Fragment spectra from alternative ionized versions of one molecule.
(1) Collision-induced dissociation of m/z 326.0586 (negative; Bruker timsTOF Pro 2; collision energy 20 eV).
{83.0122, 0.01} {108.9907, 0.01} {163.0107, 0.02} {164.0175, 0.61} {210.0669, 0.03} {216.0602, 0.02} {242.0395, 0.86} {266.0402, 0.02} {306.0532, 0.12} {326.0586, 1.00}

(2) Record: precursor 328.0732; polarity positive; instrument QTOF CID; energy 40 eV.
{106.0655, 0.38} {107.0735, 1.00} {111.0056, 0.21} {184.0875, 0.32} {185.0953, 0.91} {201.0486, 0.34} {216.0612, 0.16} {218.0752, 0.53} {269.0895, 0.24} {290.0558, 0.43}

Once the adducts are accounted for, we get 327.0659 from 326.0586 as [M-H]-, 327.0659 from 328.0732 as [M+H]+.
Question: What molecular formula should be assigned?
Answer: C14H12F3N3OS
Question: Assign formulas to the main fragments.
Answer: from the [M+H]+ precursor, 290.0558 C14H10F2N3S+, 201.0486 C11H9N2S+, 111.0056 C3H2F3O+, 107.0735 C7H9N+, 106.0655 C7H8N+
Question: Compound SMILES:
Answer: Cc1cc(Sc2ncccn2)ccc1NC(=O)CC(F)(F)F
